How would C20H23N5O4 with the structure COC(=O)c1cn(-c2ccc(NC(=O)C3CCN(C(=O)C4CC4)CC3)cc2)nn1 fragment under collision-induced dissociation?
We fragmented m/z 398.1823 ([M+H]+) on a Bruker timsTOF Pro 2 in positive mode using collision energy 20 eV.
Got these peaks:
+++, above 30% of base peak: 112.0759 [C6H10NO+]. ++, 5-30%: 84.0811 [C5H10N+]	152.1072 [C9H14NO+]	159.0556	180.1021 [C10H14NO2+]	191.0818	338.1499	398.1816 [C20H24N5O4+].
Collision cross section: 209.4
